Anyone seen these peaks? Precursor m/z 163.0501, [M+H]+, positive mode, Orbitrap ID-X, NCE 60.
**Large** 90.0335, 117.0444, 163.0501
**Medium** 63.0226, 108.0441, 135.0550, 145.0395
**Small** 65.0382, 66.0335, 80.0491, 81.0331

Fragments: 145.0395 C8H5N2O+; 135.0550 C7H7N2O+; 117.0444 C7H5N2+
Neutral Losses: H2O (water) to 145.0395; CO (carbon monoxide) to 135.0550; CH2O2 (formic acid (or H2O + CO)) to 117.0444
Formula: C8H6N2O2
Smiles: O=C(O)c1c[nH]c2cccnc12
